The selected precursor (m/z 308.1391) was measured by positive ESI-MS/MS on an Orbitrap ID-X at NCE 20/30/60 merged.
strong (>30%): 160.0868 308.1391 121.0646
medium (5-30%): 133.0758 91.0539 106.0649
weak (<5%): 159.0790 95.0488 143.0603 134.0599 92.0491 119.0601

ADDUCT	[M+H]+
FORMULA	C18H17N3O2
SMILES	COc1cccc(CC(=O)Nc2ccc(-c3ccn[nH]3)cc2)c1
